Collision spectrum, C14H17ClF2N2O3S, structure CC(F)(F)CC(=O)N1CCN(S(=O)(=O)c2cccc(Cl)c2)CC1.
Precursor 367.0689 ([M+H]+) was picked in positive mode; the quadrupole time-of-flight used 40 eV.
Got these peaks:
large [> 30 %] at m/z 85.077 / 111.000 / 174.962 / 261.046.
medium [5–30 %] at m/z 86.084 / 107.031 / 112.064 / 127.051 / 139.006 / 287.026.
small [≤ 5 %] at m/z 65.021 / 75.024 / 87.025 / 99.056 / 158.968 / 245.014.
